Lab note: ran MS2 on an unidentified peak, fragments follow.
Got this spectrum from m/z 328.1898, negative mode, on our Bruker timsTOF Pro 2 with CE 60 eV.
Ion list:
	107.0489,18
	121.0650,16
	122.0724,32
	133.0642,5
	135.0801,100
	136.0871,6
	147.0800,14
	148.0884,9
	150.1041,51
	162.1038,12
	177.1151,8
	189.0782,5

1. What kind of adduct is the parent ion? [M-H]-
2. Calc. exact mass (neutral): 329.1964
3. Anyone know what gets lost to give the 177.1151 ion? C7H9N3O
4. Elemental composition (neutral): C16H23N7O
5. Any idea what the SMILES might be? CCc1nc(C2CCN(C(=O)c3cnc(N(C)C)cn3)CC2)n[nH]1
